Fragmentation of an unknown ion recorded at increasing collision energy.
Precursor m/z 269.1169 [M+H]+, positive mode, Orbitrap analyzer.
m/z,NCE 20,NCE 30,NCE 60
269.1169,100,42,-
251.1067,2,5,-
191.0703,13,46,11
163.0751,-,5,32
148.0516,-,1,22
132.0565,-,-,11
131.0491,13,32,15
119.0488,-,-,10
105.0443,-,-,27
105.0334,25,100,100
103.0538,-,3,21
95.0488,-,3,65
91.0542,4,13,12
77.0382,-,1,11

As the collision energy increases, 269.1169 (C17H17O3+) gives way to 105.0334 (C7H5O+) as the dominant ion.
1. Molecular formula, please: C17H16O3
2. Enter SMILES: COc1ccc(C=CC(=O)c2ccccc2)cc1OC
3. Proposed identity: 3,4-Dimethoxychalcone
